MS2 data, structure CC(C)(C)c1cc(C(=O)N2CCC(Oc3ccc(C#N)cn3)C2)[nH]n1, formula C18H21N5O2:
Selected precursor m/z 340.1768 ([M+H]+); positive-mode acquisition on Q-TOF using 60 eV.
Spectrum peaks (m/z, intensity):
70.066=0.023 C4H8N+ | 80.050=0.023 C5H6N+ | 81.058=0.022 C5H7N+ | 95.024=0.086 C4H3N2O+ | 103.030=0.028 C6H3N2+ | 107.061=0.021 C6H7N2+ | 108.069=0.189 C6H8N2+ | 136.064=0.215 | 151.087=1.000 C8H11N2O+
Collision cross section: 191.3
